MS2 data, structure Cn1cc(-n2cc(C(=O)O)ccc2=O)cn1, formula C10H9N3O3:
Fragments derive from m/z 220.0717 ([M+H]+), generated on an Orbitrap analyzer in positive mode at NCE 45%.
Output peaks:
78.0336 36 C5H4N+
79.0176 39 C5H3O+
80.0492 52 C5H6N+
81.0445 36 C4H5N2+
105.0445 93
107.0601 28
108.0554 31
122.0234 33 C6H4NO2+
133.0395 48
140.0340 100 C6H6NO3+
146.0712 26 C8H8N3+
151.0500 42
161.0345 24
174.0662 46 C9H8N3O+
179.0452 38
220.0719 23 C10H10N3O3+
